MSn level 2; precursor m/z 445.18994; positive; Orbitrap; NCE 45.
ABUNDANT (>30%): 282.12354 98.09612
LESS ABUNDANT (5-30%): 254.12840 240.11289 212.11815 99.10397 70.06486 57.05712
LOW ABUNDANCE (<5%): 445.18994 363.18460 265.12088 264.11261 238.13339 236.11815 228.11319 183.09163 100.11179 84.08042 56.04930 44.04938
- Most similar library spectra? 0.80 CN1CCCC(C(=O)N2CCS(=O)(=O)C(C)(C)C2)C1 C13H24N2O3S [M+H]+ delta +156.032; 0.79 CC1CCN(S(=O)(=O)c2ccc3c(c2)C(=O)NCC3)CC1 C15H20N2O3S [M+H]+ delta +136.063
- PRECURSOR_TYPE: [M+H]+
- Proposed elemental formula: C22H28N4O4S
- Note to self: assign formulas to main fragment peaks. 282.12354 C16H16N3O2+; 254.12840 C15H16N3O+; 240.11289 C14H14N3O+; 212.11815 C13H14N3+; 99.10397 C6H13N+; 98.09612 C6H12N+; 70.06486 C4H8N+; 57.05712 C3H7N+
- Output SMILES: O=C1CCC(=O)Nc2c(-c3ccc(C)c(S(=O)(=O)N4CCCCCC4)c3)c(CC)nn21
- Name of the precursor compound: 3-[3-(AZEPANE-1-SULFONYL)-4-METHYLPHENYL]-2-ETHYL-4H,5H,6H,7H,8H-PYRAZOLO[1,5-A][1,3]DIAZEPINE-5,8-DIONE
